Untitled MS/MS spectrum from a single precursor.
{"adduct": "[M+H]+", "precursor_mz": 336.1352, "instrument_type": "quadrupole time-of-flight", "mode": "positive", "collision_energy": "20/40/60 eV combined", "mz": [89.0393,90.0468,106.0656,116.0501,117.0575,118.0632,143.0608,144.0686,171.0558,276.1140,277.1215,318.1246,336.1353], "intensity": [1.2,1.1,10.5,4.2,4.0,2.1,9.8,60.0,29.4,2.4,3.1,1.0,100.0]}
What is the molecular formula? C19H17N3O3. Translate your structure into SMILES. c1cc(-n2ccnc2)ccc1C(=O)Nc1ccc(CCC(=O)O)cc1.
